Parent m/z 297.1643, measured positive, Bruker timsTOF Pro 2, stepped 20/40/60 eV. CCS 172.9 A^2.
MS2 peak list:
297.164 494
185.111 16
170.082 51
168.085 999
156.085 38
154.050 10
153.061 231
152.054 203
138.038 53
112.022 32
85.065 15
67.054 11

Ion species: [M+H]+. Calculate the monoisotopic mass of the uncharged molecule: 296.1558. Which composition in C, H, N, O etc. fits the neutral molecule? C15H24N2O2S. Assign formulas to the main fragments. 168.085 C9H14NS+, 156.085 C8H14NS+, 153.061 C8H11NS+, 152.054 C8H10NS+, 138.038 C7H8NS+, 112.022 C5H6NS+. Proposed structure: CC(C)(C)c1csc(CCNC(=O)C2CCOCC2)n1.
